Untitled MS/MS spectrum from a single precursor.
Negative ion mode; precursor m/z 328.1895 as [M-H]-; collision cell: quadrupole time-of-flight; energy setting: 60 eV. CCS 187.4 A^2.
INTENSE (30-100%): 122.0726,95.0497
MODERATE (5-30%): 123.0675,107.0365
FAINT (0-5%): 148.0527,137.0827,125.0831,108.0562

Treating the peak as [M-H]- leaves a neutral of 328.1895 + 1.0073 = 329.1968 Da.
23 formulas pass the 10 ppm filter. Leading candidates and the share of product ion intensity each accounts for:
C16H23N7O +1.1 ppm, 100%
C13H24FN7O2 -2.4 ppm, 100%
C20H27NO3 -7.0 ppm, 100%
The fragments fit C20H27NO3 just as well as C16H23N7O, but the true formula is C16H23N7O (+1.1 ppm, RDBE 9).
Identify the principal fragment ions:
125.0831 C5H9N4-, loss of C11H13N3O
123.0675 C5H7N4-, loss of C11H15N3O
122.0726 C6H8N3-, loss of C10H14N4O
107.0365 C4H3N4-, loss of C12H19N3O
Observed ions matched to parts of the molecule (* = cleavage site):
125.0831 *N(C)Cc1nnc(C)n1*
123.0675 *N(C)Cc1nnc(C)n1*
122.0726 *Nc1cc(C2CC2)n(*)n1
Final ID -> CCn1nc(NC(=O)C2Cn3c(C)nnc3CN2C)cc1C1CC1 | C16H23N7O
